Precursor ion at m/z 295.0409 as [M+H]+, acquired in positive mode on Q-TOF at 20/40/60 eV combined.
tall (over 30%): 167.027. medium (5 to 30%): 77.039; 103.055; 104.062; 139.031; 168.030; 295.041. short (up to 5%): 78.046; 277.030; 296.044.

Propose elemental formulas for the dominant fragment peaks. 167.027 C9H8ClO+; 139.031 C8H8Cl+; 103.055 C8H7+. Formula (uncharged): C14H12Cl2N2O. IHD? 9. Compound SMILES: Cc1cc(Cl)c(C(=O)Nc2ncccc2Cl)cc1C.
